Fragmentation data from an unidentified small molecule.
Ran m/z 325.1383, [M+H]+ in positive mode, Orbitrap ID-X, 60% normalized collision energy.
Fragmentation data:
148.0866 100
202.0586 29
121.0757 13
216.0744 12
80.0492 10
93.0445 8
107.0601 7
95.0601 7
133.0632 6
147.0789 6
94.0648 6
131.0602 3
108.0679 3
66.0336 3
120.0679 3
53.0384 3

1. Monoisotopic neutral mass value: 324.1310
2. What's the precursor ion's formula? C14H16F3N6+
3. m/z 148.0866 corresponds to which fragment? C8H10N3+
4. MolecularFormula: C14H15F3N6
5. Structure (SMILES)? Cc1ccc(N2CC(N(C)c3nccc(C(F)(F)F)n3)C2)nn1
